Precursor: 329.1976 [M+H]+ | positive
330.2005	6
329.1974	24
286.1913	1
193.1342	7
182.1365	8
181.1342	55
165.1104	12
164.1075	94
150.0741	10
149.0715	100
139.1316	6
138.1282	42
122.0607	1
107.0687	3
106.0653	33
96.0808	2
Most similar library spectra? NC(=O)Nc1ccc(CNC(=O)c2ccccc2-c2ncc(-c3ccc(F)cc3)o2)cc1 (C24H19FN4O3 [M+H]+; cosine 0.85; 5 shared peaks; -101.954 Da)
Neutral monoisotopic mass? 328.1899
MolecularFormula: C18H24N4O2
Main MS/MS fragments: 181.1342 C10H17N2O+; 164.1075 C10H14NO+; 149.0715 C8H9N2O+; 138.1282 C9H16N+; 106.0653 C7H8N+
Enter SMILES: Cc1cc(C(=O)NCc2ccc(NC(N)=O)cc2)c(C)n1C(C)C
Which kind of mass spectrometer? Bruker timsTOF Pro 2
Collision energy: 20 eV
CCS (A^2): 188.9
